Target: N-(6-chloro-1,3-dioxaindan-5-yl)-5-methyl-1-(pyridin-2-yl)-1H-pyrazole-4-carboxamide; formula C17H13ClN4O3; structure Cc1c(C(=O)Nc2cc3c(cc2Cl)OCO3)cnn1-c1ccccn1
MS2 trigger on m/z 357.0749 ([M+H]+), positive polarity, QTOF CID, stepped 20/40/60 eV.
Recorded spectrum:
186.0671 -- 100
357.0749 -- 79 [C17H14ClN4O3+]
78.0344 -- 16 [C5H4N+]
145.0406 -- 10
160.0879 -- 4 [C9H10N3+]
170.0014 -- 4 [C7H5ClNO2+]
136.0401 -- 4 [C7H6NO2+]
131.0617 -- 3
119.0611 -- 3
137.0240 -- 3
117.0582 -- 2
